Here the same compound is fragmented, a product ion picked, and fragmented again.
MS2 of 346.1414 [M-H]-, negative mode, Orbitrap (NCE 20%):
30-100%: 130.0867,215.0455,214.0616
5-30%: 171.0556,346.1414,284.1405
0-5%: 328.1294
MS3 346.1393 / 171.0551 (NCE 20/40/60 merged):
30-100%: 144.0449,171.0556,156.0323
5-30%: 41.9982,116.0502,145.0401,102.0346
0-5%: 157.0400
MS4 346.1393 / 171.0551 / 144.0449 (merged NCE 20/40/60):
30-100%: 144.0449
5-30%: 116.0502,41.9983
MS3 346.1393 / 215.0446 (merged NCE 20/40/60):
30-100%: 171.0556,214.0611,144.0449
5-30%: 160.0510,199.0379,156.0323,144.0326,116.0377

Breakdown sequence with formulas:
C17H20N3O5-, minus C7H13NO4 gives C10H7N2O-, minus CHN gives C9H6NO-
C17H20N3O5-, minus C6H13NO2 gives C11H7N2O3-
FORMULA: C17H21N3O5
CLASS: Organic acids and derivatives > Carboxylic acids and derivatives
NAME: EiM07-17663
SMILES: CCC(C)C(NC(=O)C(C)n1c(=O)[nH]c2ccccc2c1=O)C(=O)O
